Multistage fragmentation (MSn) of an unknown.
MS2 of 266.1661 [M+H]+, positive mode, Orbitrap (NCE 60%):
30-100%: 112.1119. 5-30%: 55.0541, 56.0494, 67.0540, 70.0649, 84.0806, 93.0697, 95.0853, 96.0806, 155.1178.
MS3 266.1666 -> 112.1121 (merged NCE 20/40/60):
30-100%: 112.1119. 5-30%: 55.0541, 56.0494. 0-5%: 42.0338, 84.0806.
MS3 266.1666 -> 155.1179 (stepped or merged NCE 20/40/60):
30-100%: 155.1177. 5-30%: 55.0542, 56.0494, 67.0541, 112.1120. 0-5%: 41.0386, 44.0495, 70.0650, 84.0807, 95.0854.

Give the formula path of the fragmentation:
C14H21FN3O+ -(C7H7FN2O)-> C7H14N+
C14H21FN3O+ -(C6H6FN)-> C8H15N2O+
Formula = C14H20FN3O
Smiles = NCCC1CCN(C(=O)Nc2cccc(F)c2)CC1
